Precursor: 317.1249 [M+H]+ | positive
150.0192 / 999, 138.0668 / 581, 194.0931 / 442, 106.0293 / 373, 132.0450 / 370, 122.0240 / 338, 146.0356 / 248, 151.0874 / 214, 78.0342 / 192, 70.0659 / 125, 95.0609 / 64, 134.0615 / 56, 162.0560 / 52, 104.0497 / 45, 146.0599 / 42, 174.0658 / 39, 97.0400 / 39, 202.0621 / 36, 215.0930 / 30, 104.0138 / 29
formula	C15H16N4O4
diagnostic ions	70.0659 = pyrrolinium (proline/pyrrolidine immonium)
rdbe	10
smiles	n1cc(C(=O)N2CCCC2c2noc(CC)n2)ccc1C(=O)O
instrument	Bruker timsTOF Pro 2
collision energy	40 eV
ccs	174.1
